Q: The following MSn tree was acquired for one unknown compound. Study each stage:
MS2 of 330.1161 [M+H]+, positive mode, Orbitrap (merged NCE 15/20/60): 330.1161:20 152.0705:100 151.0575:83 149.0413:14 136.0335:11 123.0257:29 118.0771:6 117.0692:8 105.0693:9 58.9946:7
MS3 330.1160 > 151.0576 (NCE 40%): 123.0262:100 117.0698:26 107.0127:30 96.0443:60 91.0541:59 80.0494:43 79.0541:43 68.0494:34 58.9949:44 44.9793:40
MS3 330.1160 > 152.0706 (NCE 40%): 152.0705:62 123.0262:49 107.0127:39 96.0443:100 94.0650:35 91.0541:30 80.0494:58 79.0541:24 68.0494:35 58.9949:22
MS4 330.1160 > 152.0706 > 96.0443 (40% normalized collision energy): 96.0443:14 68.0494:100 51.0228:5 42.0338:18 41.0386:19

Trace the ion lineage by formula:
C18H20NO3S+ -(C9H9NO3)-> C9H11S+
C18H20NO3S+ -(C10H10OS)-> C8H10NO2+ -(C3H4O)-> C5H6NO+
What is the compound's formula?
C18H19NO3S
What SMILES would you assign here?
Cc1ccc(SC(C)C(=O)Nc2ccc3c(c2)OCCO3)cc1
